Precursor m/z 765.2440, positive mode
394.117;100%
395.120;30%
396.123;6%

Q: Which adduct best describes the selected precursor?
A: [2M+Na]+
Q: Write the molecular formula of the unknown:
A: C22H17N3O3
Q: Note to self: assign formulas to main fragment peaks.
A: 394.117 C22H17N3NaO3+
Q: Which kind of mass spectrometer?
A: Bruker timsTOF Pro 2
Q: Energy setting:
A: 40 eV
Q: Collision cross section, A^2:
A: 269.8
